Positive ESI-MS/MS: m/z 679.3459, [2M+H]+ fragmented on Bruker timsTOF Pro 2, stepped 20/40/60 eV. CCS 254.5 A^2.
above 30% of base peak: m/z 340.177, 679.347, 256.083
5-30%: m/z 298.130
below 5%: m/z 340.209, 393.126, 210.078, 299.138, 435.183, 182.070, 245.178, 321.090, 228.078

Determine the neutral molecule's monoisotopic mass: 339.1695. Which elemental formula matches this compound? C18H21N5O2. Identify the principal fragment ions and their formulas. 340.177 C18H22N5O2+; 298.130 C15H16N5O2+; 256.083 C12H10N5O2+. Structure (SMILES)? CCCn1nccc1C=Cc1cc(C(=O)O)c2cnn(C(C)C)c2n1.
